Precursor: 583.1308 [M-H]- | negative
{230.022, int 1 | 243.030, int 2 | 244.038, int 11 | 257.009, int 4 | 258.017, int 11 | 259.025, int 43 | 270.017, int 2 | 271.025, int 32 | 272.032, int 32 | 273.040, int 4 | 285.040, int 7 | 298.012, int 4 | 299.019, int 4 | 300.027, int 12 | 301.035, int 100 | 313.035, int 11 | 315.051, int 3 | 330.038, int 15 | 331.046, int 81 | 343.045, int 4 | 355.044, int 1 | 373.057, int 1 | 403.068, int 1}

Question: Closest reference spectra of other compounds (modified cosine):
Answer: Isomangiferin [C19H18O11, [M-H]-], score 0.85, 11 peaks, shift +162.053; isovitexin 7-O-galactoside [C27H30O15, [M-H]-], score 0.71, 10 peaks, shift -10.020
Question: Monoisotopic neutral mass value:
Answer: 584.1377
Question: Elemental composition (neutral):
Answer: C25H28O16
Question: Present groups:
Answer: phenol, alcohol, glycoside, benzene ring
Question: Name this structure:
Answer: Neomangiferin
Question: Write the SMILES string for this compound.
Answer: O=c1c2cc(OC3OC(CO)C(O)C(O)C3O)c(O)cc2oc2cc(O)c(C3OC(CO)C(O)C(O)C3O)c(O)c12
Question: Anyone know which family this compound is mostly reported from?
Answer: Gentianaceae
Question: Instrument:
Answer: Orbitrap ID-X
Question: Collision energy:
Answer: NCE 60
